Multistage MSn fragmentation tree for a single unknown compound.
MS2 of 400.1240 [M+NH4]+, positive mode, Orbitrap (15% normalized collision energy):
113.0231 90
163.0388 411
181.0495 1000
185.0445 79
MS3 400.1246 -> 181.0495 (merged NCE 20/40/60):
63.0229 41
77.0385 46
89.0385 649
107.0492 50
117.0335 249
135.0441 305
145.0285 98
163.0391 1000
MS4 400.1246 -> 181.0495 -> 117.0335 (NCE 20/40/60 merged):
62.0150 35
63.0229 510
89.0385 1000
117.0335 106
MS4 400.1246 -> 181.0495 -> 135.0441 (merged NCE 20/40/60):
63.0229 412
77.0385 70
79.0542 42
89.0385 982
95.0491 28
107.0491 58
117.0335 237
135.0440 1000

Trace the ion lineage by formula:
C17H22NO10+ -(C8H13NO6)-> C9H9O4+ -(CH4O3)-> C8H5O+
C17H22NO10+ -(C8H13NO6)-> C9H9O4+ -(CH2O2)-> C8H7O2+
{"formula": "C17H18O10", "class": "Cinnamic acids and derivatives / Hydroxycinnamic acids and derivatives", "smiles": "O=C(C=Cc1ccc(O)c(O)c1)OC1C(O)C=C(C(=O)O)OC1C(O)CO"}
